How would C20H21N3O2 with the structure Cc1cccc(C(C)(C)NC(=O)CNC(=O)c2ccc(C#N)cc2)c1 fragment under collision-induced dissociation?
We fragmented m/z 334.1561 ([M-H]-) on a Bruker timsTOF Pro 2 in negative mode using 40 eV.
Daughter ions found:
STRONG (> 30 %): m/z 102.036 [C7H4N-]
MEDIUM (5–30 %): m/z 231.113 [C13H15N2O2-],185.036 [C10H5N2O2-],159.057 [C9H7N2O-],158.049 [C9H6N2O-],157.041 [C9H5N2O-],141.046 [C9H5N2-],98.012 [C3H2N2O2-]
WEAK (≤ 5 %): m/z 203.119 [C12H15N2O-],201.056 [C10H7N3O2-],145.041 [C8H5N2O-],132.046 [C8H6NO-]
CCS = 185.9
